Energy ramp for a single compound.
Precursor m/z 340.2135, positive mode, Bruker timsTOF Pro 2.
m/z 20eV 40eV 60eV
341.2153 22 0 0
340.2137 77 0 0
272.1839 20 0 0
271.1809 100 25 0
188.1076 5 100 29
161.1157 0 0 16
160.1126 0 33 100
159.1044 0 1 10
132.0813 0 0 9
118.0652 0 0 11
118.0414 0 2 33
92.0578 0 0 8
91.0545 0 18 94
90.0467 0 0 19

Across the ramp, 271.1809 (C17H23N2O+) is the base peak at the low end and 160.1126 (C11H14N+) at the high end.
{"adduct": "[M+H]+", "fragments": "271.1809 C17H23N2O+; 188.1076 C12H14NO+; 160.1126 C11H14N+; 159.1044 C11H13N+; 118.0652 C8H8N+; 118.0414 C6H4N3+; 91.0545 C7H7+; 90.0467 C7H6+", "formula": "C19H25N5O", "smiles": "O=C(c1ccc(CN2CCCC2Cn2cncn2)cc1)N1CCCC1"}
